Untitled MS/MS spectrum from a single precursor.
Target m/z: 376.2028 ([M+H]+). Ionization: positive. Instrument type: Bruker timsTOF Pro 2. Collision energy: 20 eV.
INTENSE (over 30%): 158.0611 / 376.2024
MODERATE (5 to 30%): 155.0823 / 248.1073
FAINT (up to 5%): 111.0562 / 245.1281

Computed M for [M+H]+: 376.2028 - 1.0073 = 375.1955
Mass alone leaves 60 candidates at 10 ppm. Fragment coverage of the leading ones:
C20H26FN3O3 -0.8 ppm, 86%
C23H25N3O2 +2.3 ppm, 100%
C16H22FN9O +6.4 ppm, 100%
Coverage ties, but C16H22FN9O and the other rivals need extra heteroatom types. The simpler C23H25N3O2 is right (+2.3 ppm; RDBE 13).
So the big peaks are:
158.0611 C10H8NO+, loss of C13H18N2O
155.0823 C7H11N2O2+, loss of C16H15N
Fragments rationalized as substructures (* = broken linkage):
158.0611 *C(=O)c1cn(C)c2ccccc12
155.0823 *C(=O)N1CC2OCCN(*)C2C1
Conclusion: rac-3-[(4aR,7aS)-4-benzyl-octahydropyrrolo[3,4-b][1,4]oxazine-6-carbonyl]-1-methyl-1H-indole, C23H25N3O2, Cn1cc(C(=O)N2CC3OCCN(Cc4ccccc4)C3C2)c2ccccc21.
